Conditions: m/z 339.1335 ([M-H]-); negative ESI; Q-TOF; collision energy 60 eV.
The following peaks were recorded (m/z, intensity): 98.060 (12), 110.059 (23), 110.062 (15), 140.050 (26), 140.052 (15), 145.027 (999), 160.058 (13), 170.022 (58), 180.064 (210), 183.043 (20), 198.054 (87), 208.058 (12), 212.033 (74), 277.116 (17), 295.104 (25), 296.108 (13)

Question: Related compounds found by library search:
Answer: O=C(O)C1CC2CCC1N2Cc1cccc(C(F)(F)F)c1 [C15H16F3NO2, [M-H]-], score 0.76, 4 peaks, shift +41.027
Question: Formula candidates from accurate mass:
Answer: C13H21N6O3P (-1.5 ppm), C17H19F3N2O2 (+2.7 ppm), C20H18F2N2O (+6.0 ppm); 63 CHNOPSFCl formulas within 10 ppm
Question: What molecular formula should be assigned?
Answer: C17H19F3N2O2
Question: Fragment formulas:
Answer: 198.054 C10H7F3N-, 180.064 C10H8F2N-, 145.027 C7H4F3-
Question: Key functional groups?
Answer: amide; benzene ring; pyrrolidine; trifluoromethyl
Question: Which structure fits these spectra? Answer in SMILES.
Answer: c1(C2(NC(=O)C3CCCN3C(C)=O)CC2)ccc(C(F)(F)F)cc1
